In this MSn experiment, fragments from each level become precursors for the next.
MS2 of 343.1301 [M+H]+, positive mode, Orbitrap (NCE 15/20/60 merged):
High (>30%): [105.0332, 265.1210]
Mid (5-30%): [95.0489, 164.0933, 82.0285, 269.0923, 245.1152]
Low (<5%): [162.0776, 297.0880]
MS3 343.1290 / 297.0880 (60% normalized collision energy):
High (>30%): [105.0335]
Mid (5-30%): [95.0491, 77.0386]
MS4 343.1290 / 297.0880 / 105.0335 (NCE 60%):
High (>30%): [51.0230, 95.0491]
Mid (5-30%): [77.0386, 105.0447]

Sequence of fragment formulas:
C18H19N2O5+, minus C2H6O gives C16H13N2O4+, minus C9H8N2O3 gives C7H5O+
Formula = C18H18N2O5
Smiles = CCOC(=O)C(Cc1ccc([N+](=O)[O-])cc1)NC(=O)c1ccccc1
